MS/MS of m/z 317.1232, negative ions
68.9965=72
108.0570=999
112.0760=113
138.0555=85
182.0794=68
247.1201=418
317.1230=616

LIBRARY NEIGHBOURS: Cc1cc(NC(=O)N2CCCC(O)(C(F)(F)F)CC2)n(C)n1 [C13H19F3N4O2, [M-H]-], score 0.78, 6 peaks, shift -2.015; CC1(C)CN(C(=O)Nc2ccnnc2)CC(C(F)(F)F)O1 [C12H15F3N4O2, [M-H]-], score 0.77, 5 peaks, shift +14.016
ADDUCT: [M-H]-
CANDIDATE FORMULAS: C13H17F3N4O2 (+0.4 ppm), C8H18ClF3N8 (+3.1 ppm), C12H22ClF3N2O2 (-5.4 ppm), C16H24F2S2 (+5.4 ppm), C19H15FN4 (+7.5 ppm); 47 CHNOPSFCl formulas within 10 ppm
FORMULA: C13H17F3N4O2
FRAGMENTS: 247.1201 C12H15N4O2-, 182.0794 C7H11F3NO-, 138.0555 C7H8NO2-, 112.0760 C6H10NO-, 108.0570 C5H6N3-, 68.9965 CF3-
SMILES: OC1(C(F)(F)F)CCCN(C(=O)Nc2ccnc(C)n2)CC1
INSTRUMENT: Bruker timsTOF Pro 2
COLLISION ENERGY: stepped 20/40/60 eV
CCS: 166.8
